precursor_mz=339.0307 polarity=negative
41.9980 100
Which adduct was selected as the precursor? [M-H]-
Formulas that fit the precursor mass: C15H14Cl2N2O3 (-0.5 ppm), C7H13F4N4O3PS (-0.7 ppm), C21H8O5 (+2.4 ppm); 66 CHNOPSFCl formulas within 5 ppm
Best-fit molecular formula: C15H14Cl2N2O3
Fragment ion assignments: 41.9980 CNO-
Which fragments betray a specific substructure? 41.9980 = cyanate
Compound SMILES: o1cccc1C(=O)NCCCNC(=O)c1cc(Cl)ccc1Cl
Instrument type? Orbitrap ID-X
CE: 60% (normalized)
